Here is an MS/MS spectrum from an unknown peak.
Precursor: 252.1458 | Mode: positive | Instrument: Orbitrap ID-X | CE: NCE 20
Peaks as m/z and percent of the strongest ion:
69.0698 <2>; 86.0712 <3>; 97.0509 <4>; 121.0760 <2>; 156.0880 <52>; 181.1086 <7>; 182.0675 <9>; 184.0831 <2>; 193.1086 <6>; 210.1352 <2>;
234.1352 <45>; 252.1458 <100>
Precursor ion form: [M+H]+. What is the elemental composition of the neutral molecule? C11H17N5O2. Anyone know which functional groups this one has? amide. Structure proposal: CNC(=O)Cn1cnc(NC(=O)CCC2CC2)n1.
